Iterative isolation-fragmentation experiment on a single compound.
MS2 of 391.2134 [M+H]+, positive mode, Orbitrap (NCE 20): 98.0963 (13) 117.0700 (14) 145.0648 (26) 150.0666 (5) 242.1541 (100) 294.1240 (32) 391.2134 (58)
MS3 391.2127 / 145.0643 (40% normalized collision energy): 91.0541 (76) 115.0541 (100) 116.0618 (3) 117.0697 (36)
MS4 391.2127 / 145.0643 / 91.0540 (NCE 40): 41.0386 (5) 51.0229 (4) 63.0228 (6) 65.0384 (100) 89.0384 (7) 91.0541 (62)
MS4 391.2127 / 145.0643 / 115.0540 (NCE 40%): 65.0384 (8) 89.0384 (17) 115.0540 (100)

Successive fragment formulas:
C23H27N4O2+, minus C13H18N4O gives C10H9O+, minus C3H2O gives C7H7+
C23H27N4O2+, minus C13H18N4O gives C10H9O+, minus CH2O gives C9H7+
{"formula": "C23H26N4O2", "smiles": "Cc1cn2nc(OCC3CCN(C(=O)C4(c5ccccc5)CC4)CC3)ccc2n1"}
